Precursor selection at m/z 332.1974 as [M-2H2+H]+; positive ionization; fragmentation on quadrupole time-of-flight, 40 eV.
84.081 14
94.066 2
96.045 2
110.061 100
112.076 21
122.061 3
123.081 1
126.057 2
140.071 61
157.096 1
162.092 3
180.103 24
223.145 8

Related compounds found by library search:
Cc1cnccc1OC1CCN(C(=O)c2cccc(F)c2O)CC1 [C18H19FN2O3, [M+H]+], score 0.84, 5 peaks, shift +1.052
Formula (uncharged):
C18H29N3O3
Looking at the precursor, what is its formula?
C18H26N3O3+
What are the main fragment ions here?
140.071 C7H10NO2+; 122.061 C7H8NO+; 112.076 C6H10NO+; 110.061 C6H8NO+; 84.081 C5H10N+
Best-matching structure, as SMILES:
CCn1nc(C(=O)NC2(CCO)CCCC2)c2c1C(C)OC(C)C2
